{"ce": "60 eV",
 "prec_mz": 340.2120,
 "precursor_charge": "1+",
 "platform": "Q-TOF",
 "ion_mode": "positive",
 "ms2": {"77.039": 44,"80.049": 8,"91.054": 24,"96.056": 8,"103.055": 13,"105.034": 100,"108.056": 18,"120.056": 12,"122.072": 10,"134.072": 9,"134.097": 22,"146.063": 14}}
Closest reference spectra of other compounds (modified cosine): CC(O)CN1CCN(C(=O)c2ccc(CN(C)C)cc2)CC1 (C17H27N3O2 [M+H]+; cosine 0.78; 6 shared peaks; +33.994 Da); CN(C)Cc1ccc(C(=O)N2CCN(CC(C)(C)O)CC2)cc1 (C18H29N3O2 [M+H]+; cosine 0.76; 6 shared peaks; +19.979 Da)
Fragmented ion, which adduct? [M+H]+
What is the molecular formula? C19H25N5O
Product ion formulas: 105.034 C7H5O+; 91.054 C7H7+; 77.039 C6H5+
Structurally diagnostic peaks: 105.034 = benzoyl, 91.054 = benzyl/tropylium, 77.039 = phenyl
Inferred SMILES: CN(C)Cc1ccc(C(=O)N2CCCN(c3cccnn3)CC2)cc1
